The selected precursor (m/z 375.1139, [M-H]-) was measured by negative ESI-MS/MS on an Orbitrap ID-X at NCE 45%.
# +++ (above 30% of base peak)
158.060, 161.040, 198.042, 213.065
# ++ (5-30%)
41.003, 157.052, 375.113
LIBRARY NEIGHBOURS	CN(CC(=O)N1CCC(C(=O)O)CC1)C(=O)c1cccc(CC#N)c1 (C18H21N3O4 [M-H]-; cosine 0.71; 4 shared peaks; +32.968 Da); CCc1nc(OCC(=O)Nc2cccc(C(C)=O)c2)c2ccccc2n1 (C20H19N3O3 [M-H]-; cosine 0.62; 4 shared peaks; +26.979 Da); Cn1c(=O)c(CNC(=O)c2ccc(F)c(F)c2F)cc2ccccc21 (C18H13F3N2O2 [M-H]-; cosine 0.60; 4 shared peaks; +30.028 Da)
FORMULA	C22H17FN2O3
FRAGMENTS	213.065 C12H9N2O2-, 198.042 C11H6N2O2-, 158.060 C10H8NO-, 41.003 C2HO-
SMILES	CN(Cc1cc(=O)[nH]c2ccccc12)C(=O)c1ccc(-c2ccc(F)cc2)o1
